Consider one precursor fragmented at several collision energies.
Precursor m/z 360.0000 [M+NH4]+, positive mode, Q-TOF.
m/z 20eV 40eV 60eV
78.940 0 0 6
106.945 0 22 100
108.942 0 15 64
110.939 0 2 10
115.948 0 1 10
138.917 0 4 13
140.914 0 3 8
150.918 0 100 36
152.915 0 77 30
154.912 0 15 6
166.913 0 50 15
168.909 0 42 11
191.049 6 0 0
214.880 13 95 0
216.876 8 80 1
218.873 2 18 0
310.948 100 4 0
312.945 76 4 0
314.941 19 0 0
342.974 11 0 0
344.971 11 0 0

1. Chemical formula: C10H12Cl2N2O3S2
2. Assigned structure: COCCN(CCC#N)S(=O)(=O)c1cc(Cl)sc1Cl
3. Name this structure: 2,5-dichloro-N-(2-cyanoethyl)-N-(2-methoxyethyl)thiophene-3-sulfonamide
